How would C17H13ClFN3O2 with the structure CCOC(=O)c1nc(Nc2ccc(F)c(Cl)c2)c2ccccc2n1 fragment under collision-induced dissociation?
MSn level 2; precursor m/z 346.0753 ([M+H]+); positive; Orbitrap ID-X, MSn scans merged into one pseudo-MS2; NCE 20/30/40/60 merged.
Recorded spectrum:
90.0337	72
108.9838	118
111.0477	84
117.0445	127
128.9901	70
129.0445	94
145.0395	212
146.0165	60
156.9961	240
237.0695	381
238.0774	124
272.0384	922
273.0226	318
274.0542	550
290.0491	999
346.0752	906
